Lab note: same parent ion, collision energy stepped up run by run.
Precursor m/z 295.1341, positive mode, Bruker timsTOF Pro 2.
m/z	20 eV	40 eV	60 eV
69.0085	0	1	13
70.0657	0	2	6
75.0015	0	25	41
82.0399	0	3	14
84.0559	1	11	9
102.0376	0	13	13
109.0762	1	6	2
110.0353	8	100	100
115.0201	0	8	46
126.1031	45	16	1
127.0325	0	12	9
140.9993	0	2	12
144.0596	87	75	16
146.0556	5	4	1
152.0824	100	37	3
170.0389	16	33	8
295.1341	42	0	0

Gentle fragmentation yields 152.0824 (C7H10N3O+) as the main ion, while stronger fragmentation makes 110.0353 (C4H4N3O+) the main ion.
adduct: [M+H]+
fragments: 170.0389 C6H8N3OS+, 152.0824 C7H10N3O+, 144.0596 C5H10N3S+, 127.0325 C5H7N2S+, 126.1031 C6H12N3+, 110.0353 C4H4N3O+, 84.0559 C3H6N3+, 82.0399 C3H4N3+
formula: C12H18N6OS
name: 3-(5-propyl-1,3,4-thiadiazol-2-yl)-1-(1-propyl-1H-pyrazol-4-yl)urea
smiles: CCCc1nnc(NC(=O)Nc2cnn(CCC)c2)s1
